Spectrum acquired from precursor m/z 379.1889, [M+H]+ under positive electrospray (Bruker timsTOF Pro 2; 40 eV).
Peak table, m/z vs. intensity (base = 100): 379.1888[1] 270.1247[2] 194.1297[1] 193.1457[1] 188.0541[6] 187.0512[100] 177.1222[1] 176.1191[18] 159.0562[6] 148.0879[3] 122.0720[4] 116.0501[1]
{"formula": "C20H22N6O2", "smiles": "Cc1ccc(N2CCCC(NC(=O)c3ccc(-n4cc[nH]c4=O)cc3)C2)nn1"}
